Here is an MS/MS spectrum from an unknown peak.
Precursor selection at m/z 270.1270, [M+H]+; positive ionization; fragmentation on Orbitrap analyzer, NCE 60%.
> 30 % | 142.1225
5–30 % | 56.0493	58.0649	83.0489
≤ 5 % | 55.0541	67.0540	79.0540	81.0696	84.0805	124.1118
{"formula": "C12H19N3O2S", "smiles": "CC(C(=O)Nc1nccs1)N1CCC(CO)CC1"}
